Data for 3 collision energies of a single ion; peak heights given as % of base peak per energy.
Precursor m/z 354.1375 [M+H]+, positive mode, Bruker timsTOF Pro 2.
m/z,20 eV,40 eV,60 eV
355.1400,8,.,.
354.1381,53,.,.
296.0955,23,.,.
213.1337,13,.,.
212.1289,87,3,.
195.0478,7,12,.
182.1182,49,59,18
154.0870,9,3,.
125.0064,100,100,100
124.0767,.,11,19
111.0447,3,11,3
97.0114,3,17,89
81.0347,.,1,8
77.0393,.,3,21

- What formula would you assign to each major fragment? 296.0955 C14H18NO4S+; 212.1289 C11H18NO3+; 195.0478 C10H11O2S+; 182.1182 C10H16NO2+; 125.0064 C6H5OS+; 124.0767 C7H10NO+; 111.0447 C6H7O2+; 97.0114 C5H5S+
- Molecular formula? C17H23NO5S
- Identify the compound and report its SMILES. CC1COCCN1C(=O)C1(S(=O)(=O)c2ccccc2)CCOCC1
